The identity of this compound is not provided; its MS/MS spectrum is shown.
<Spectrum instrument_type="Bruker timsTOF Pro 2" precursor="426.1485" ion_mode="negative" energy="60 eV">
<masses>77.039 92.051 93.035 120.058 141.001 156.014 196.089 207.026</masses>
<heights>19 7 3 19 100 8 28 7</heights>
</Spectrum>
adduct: [M-H]-
neutral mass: 427.1566
precursor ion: C22H24N3O4S-
formula: C22H25N3O4S
rdbe: 12
smiles: CCOC(=O)C(NS(=O)(=O)c1ccccc1)c1c(C)nn(Cc2ccccc2)c1C
